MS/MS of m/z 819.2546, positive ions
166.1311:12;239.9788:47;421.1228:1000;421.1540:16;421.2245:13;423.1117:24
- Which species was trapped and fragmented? [2M+Na]+
- Calculate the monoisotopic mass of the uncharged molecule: 398.1334
- Give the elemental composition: C18H26N2O4S2
- Proposed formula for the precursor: C36H52N4NaO8S4+
- Assign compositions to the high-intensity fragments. 421.1228 C18H26N2NaO4S2+
- Which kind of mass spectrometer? Bruker timsTOF Pro 2
- Energy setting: 60 eV
- CCS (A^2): 270.6
